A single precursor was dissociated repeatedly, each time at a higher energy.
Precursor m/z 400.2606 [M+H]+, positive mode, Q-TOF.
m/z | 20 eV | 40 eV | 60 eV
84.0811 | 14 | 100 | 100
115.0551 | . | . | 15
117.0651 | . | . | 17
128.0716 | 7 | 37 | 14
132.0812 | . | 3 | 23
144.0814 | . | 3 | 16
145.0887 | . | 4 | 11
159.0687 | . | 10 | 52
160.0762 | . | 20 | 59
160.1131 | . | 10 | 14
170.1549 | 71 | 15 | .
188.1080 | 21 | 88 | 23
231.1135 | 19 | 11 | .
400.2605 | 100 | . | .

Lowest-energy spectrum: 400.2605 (C23H34N3O3+) on top. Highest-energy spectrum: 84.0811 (C5H10N+) on top.
Determine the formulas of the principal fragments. 231.1135 C13H15N2O2+; 188.1080 C12H14NO+; 170.1549 C10H20NO+; 160.1131 C11H14N+; 160.0762 C10H10NO+; 159.0687 C10H9NO+; 145.0887 C10H11N+; 144.0814 C10H10N+
Molecular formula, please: C23H33N3O3
Annotation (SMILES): CCOc1cccc2[nH]cc(CCNC(=O)N3CCC(OC4CCCC4)CC3)c12
